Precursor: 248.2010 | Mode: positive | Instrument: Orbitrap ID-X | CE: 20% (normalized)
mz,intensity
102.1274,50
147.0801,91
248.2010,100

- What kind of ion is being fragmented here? [M+H]+
- Exact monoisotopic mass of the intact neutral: 247.1936
- Candidate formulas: C16H25NO (+0.4 ppm), C13H26FNO2 (-4.2 ppm)
- Which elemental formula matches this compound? C16H25NO
- Assigned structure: c1ccc(O)c2c1CCC(N(CCC)CCC)C2
- Chemical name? 8-OH-Dpat
